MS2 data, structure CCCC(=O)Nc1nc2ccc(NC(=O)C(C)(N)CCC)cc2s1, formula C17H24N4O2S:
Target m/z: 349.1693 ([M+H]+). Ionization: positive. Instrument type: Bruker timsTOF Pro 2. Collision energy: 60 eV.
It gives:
major (30-100%): 86.0976; 150.0255; 165.0361; 166.0442; 192.0234; 234.1064; 262.1013 | moderate (5-30%): 124.0223; 133.0642; 138.0247; 150.0015; 164.0284; 167.0281; 204.0602; 232.0542; 246.0708
